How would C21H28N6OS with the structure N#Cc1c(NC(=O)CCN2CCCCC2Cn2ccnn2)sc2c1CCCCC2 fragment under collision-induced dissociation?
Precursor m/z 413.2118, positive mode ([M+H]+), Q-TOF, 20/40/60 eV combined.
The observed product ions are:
mz 96.081 intensity 8 = C6H10N+;
mz 110.097 intensity 57 = C7H12N+;
mz 179.130 intensity 32 = C9H15N4+;
mz 205.080 intensity 7 = C11H13N2S+;
mz 217.080 intensity 6 = C12H13N2S+;
mz 290.133 intensity 8 = C15H20N3OS+;
mz 344.180 intensity 100 = C19H26N3OS+;
mz 413.212 intensity 78 = C21H29N6OS+
Collision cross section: 196.1
